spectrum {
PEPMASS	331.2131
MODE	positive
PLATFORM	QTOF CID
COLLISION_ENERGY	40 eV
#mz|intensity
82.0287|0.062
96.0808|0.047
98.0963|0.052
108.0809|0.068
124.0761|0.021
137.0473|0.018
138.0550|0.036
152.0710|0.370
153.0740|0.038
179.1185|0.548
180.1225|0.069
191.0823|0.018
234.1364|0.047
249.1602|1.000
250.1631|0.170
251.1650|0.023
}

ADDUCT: [M+H]+
NEUTRAL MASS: 330.2056
FORMULA: C18H26N4O2
RDBE: 8
SMILES: Cc1cnn(CC2CCCCN2C(=O)c2c(C)noc2C(C)C)c1
